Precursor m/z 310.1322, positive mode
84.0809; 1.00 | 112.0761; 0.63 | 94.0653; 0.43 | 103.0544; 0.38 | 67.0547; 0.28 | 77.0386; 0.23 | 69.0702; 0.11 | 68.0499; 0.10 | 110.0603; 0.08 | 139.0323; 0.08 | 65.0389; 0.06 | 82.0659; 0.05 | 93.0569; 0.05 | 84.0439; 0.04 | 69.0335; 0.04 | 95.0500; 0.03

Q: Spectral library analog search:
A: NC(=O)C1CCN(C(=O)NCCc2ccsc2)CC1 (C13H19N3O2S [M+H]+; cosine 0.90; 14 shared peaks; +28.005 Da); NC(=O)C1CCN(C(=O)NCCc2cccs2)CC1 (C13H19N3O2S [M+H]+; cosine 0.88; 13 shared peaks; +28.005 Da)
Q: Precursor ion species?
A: [M+H]+
Q: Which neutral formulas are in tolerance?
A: C15H20ClN3O2 (+1.7 ppm), C14H20N3O3P (+2.2 ppm), C10H20FN5O3S (-7.0 ppm); 33 CHNOPSFCl formulas within 10 ppm
Q: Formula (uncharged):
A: C15H20ClN3O2
Q: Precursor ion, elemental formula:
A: C15H21ClN3O2+
Q: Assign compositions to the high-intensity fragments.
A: 112.0761 C6H10NO+, 94.0653 C6H8N+, 84.0809 C5H10N+
Q: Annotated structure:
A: c1cccc(Cl)c1CCNC(=O)N1CCC(C(N)=O)CC1
Q: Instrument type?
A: Bruker timsTOF Pro 2
Q: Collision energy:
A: 60 eV
Q: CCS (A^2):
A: 166.3
